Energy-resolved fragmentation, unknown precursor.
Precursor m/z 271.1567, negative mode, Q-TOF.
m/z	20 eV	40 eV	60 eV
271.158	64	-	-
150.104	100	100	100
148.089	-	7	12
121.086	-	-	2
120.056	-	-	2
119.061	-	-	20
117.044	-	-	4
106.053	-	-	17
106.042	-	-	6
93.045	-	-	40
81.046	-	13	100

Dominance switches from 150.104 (C8H12N3-) to 81.046 (C4H5N2-) across the collision energy range.
1. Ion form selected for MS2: [M-H]-
2. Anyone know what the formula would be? C15H20N4O
3. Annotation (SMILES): CCc1[nH]ccc1C(=O)N1CCCC(c2ccn[nH]2)C1
